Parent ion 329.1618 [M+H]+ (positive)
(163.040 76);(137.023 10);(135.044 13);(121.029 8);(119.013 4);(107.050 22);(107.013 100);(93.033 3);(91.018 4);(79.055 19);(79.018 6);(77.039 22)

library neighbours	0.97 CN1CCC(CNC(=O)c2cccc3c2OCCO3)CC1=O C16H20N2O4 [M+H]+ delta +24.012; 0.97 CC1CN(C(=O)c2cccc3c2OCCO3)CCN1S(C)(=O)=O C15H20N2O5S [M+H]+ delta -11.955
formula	C17H20N4O3
smiles	Cn1cnnc1C1CCN(C(=O)c2cccc3c2OCCO3)CC1
instrument	Bruker timsTOF Pro 2
collision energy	60 eV
ccs	174.3
